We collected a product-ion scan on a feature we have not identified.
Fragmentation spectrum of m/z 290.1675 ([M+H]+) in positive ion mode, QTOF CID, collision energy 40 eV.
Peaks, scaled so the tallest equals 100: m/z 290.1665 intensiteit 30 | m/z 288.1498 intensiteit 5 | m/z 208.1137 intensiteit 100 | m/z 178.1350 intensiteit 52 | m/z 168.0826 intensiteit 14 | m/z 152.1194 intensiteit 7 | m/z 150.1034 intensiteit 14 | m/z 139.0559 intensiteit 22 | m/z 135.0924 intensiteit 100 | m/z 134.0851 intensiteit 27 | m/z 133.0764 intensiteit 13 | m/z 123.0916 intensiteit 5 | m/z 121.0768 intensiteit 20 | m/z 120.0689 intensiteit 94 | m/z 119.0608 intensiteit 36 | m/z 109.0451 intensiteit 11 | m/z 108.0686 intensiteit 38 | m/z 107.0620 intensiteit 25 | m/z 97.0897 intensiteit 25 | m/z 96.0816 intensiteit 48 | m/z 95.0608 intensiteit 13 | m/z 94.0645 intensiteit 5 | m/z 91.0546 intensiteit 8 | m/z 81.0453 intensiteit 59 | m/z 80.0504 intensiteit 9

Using [M+H]+, the arithmetic 290.1675 - 1.0073 gives 289.1602 Da for M.
Only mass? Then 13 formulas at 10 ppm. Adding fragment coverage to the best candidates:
C13H21F2N3O2 +0.1 ppm, 80%
C16H23N3S -3.6 ppm, 85%
C16H20FN3O +4.1 ppm, 100%
C19H19N3 +8.0 ppm, 99%
C9H17F2N9 +9.4 ppm, 100%
Peak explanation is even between C16H20FN3O and C9H17F2N9. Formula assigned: C16H20FN3O (+4.1 ppm, RDBE 8).
Can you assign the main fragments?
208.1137 C12H15FNO+, loss of C4H6N2
119.0608 C7H7N2+, loss of C9H14FNO
108.0686 C6H8N2+, loss of C10H13FNO
96.0816 C6H10N+, loss of C10H11FN2O
81.0453 C4H5N2+, loss of C12H16FNO
Pieces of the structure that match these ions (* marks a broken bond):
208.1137 *CCCN(C*)CCOc1cccc(F)c1
96.0816 *CN1CCCC(*)C1
81.0453 *C(*)c1ccn[nH]1
The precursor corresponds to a C16H20FN3O species with structure Fc1cccc(OCCN2CCCC(c3ccn[nH]3)C2)c1.
